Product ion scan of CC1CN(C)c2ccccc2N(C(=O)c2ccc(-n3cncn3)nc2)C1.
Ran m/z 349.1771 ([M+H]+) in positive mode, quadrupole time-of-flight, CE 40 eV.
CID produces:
118.041 (21) | 119.025 (60) | 130.066 (20) | 133.077 (376) | 134.085 (210) | 145.052 (42) | 146.036 (480) | 147.093 (81) | 173.047 (1000) | 175.063 (22) | 175.124 (21) | 176.132 (436) | 322.167 (21)
CCS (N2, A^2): 186.3
